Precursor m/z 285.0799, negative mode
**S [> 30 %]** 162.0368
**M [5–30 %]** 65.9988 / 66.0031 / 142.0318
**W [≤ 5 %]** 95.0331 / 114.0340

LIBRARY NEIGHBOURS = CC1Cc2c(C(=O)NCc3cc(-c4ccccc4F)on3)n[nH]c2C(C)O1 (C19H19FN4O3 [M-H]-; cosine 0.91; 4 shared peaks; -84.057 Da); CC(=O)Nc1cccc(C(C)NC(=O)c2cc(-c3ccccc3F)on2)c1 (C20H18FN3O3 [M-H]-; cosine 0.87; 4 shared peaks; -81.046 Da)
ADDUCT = [M-H]-
NEUTRAL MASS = 286.0866
FORMULA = C14H11FN4O2
FRAGMENTS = 162.0368 C9H5FNO-, 65.9988 C3NO-
GROUPS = amide; benzene ring; pyrazole; aryl fluoride
SMILES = Cc1cc(NC(=O)c2cc(-c3ccccc3F)on2)[nH]n1
INSTRUMENT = Bruker timsTOF Pro 2
COLLISION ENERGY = 20/40/60 eV combined
CCS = 172.2
